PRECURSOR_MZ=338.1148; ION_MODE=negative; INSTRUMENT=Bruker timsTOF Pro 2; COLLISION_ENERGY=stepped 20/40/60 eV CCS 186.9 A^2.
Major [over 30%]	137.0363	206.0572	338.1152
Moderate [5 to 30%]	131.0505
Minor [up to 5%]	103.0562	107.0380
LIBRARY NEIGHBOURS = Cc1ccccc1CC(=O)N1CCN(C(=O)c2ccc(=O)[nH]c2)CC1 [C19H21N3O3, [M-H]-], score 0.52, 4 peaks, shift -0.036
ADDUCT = [M-H]-
CANDIDATE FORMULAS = C18H17N3O4 (+0.5 ppm), C10H21N5O6S (+2.4 ppm), C8H20F3N5O4S (+9.6 ppm); 64 CHNOPSFCl formulas within 10 ppm
FORMULA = C18H17N3O4
PRECURSOR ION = C18H16N3O4-
FRAGMENTS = 206.0572 C9H8N3O3-; 137.0363 C6H5N2O2-; 131.0505 C9H7O-; 107.0380 C6H5NO-; 103.0562 C8H7-
RDBE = 12
GROUPS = amide; aniline nitrogen; nitro; benzene ring; furan
SMILES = c1cc([N+](=O)[O-])ccc1NCCNC(=O)c1oc2ccccc2c1C
